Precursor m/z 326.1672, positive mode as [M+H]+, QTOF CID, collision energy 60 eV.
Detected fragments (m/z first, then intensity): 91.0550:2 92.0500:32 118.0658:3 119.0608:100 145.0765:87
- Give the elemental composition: C19H20FN3O
- 2D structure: OC1CC(c2cccc(F)c2)N(Cc2cn3cccc(C)c3n2)C1
